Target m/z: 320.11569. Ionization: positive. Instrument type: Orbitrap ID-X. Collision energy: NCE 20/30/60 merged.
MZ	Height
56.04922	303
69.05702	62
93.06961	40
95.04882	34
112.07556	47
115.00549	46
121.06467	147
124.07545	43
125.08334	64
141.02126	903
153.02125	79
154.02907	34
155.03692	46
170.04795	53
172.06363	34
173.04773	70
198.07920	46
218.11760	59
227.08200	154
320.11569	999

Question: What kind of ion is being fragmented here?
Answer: [M+H]+
Question: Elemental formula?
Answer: C16H18ClN3O2
Question: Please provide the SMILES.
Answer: C(C)(Oc1ccccc1)C(=O)N1CC(Cn2cc(Cl)cn2)C1
Question: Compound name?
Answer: 1-{3-[(4-chloro-1H-pyrazol-1-yl)methyl]azetidin-1-yl}-2-phenoxypropan-1-one
